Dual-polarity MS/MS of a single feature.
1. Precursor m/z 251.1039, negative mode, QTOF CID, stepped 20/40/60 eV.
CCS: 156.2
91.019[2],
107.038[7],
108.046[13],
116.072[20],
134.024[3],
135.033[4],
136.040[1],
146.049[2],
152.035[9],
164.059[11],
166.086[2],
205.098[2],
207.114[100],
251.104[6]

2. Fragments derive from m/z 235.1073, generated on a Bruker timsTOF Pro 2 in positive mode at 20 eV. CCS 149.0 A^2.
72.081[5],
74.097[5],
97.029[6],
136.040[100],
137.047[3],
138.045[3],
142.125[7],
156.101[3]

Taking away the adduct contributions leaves 252.1112 from 251.1039 as [M-H]-; 252.1106 from 235.1073 as [M+H-H2O]+.
Formula: C12H16N2O4
Fragments: from the [M+H-H2O]+ precursor, 136.040 C7H6NO2+; 97.029 C5H5O2+; 74.097 C4H12N+; 72.081 C4H10N+
Smiles: CCCN(CC(=O)O)C(=O)c1ccc(C)[nH]c1=O
